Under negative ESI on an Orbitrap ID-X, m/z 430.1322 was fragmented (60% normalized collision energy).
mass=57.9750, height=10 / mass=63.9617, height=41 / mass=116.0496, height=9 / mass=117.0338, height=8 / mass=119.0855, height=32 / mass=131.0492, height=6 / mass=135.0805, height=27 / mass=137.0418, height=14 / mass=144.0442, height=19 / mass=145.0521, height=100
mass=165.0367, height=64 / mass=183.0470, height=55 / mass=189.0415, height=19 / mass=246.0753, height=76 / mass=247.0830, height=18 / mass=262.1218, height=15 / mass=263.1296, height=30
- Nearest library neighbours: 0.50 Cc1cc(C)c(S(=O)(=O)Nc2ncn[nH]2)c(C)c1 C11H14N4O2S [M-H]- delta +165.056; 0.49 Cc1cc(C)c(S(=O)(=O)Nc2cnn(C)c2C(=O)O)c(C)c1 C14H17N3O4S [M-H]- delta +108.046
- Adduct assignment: [M-H]-
- Neutral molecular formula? C22H25NO6S
- Which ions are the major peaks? 246.0753 C13H12NO4-; 183.0470 C9H11O2S-; 165.0367 C9H9OS-
- Compound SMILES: COCCOC(=O)c1c(C)oc2ccc(NS(=O)(=O)c3c(C)cc(C)cc3C)cc12
